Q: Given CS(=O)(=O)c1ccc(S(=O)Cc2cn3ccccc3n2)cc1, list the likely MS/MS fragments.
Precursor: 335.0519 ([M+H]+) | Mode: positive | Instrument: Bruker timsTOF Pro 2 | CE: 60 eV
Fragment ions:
peakList <- data.frame(masses = c(132.069, 131.061, 79.043, 105.048),
  heights = c(100, 49, 8, 4))
